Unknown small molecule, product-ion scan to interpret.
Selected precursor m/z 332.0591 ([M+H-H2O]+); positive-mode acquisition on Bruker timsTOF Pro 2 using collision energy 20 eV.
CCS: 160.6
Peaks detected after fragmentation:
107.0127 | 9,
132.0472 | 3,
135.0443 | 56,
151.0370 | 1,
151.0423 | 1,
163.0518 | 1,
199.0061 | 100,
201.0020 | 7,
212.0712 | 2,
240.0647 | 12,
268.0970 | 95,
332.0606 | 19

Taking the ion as [M+H-H2O]+, the neutral mass is 332.0591 + 17.0033 = 349.0624 Da.
There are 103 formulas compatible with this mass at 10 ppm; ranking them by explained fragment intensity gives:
C16H15NO6S +1.1 ppm, 99%
C13H16FNO7S -2.2 ppm, 99%
C14H17F2NO3S2 +1.7 ppm, 96%
Candidate C16H15NO6S preferred (+1.1 ppm, RDBE 10); candidates such as C13H16FNO7S achieve the same coverage only with more heteroatom kinds.
Key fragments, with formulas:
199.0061 C8H7O4S+, loss of C8H7NO
135.0443 C8H7O2+, loss of C8H7NO3S
107.0127 C6H3O2+, loss of C10H11NO3S
Fragment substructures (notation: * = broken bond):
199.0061 *S(=O)(=O)c1cccc2c1OCCO2
135.0443 *c1cccc2c1OCCO2
Pretty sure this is 2-(N-methyl-2,3-dihydro-1,4-benzodioxine-5-sulfonamido)benzoic acid, C16H15NO6S, SMILES CN(c1ccccc1C(=O)O)S(=O)(=O)c1cccc2c1OCCO2.
